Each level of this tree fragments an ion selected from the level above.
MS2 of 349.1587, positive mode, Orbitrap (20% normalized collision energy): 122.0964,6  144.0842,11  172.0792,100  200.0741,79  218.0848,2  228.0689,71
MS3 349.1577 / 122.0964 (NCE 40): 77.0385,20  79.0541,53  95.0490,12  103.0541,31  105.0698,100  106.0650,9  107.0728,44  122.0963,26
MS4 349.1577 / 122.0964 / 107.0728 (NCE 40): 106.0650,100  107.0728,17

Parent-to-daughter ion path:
C18H25N2O3S+, minus C10H13NO3S gives C8H12N+, minus CH3 gives C7H9N+
Precursor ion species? [M+H]+
Which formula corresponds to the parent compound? C18H24N2O3S
Report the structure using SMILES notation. CCC1SC(CC)C(=O)N(CC(=O)Nc2cccc(C)c2C)C1=O
